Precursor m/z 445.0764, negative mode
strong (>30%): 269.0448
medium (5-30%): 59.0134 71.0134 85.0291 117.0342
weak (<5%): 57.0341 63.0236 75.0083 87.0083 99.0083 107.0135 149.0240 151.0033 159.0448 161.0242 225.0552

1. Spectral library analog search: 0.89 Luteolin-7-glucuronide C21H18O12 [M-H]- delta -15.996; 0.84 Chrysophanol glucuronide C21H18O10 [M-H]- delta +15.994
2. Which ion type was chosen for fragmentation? [M-H]-
3. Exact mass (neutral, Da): 446.0849
4. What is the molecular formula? C21H18O11
5. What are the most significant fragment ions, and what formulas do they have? 269.0448 C15H9O5-, 117.0342 C8H5O-, 85.0291 C4H5O2-, 71.0134 C3H3O2-, 59.0134 C2H3O2-
6. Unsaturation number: 13
7. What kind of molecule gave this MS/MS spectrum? Flavonoid glycosides
8. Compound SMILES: O=C(O)C1OC(Oc2cc(O)c3c(=O)cc(-c4ccc(O)cc4)oc3c2)C(O)C(O)C1O
9. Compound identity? apigenin-7-O-glucuronide
10. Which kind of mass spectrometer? Orbitrap ID-X
11. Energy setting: NCE 60
